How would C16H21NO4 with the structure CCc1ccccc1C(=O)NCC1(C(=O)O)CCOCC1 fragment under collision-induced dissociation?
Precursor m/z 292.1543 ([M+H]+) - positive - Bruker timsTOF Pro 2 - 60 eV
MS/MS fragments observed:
77.0388: 68 (C6H5+); 79.0546: 58 (C6H7+); 91.0545: 10 (C7H7+); 103.0546: 64 (C8H7+); 105.0700: 100 (C8H9+); 115.0545: 24 (C9H7+); 133.0652: 31 (C9H9O+)
